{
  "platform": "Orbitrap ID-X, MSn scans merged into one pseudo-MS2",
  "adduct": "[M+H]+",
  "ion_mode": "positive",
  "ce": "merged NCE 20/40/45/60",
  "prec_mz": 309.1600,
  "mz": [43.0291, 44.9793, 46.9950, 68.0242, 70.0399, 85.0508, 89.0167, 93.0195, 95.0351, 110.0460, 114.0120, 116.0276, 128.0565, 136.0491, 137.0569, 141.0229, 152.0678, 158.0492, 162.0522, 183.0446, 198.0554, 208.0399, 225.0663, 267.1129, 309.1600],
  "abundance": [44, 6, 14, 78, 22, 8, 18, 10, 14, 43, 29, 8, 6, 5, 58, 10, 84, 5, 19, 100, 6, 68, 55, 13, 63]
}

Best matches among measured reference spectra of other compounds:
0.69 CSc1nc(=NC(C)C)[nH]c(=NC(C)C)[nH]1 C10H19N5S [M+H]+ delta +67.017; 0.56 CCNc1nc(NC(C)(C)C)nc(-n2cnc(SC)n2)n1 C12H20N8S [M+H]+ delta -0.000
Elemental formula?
C12H20N8S
From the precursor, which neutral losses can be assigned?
C3H6 (propene) to 267.1129
Can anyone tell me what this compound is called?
6-[3-(METHYLSULFANYL)-1H-1,2,4-TRIAZOL-1-YL]-N2,N4-BIS(PROPAN-2-YL)-1,3,5-TRIAZINE-2,4-DIAMINE
Which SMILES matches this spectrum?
CC(C)Nc1nc(NC(C)C)nc(-n2cnc(SC)n2)n1
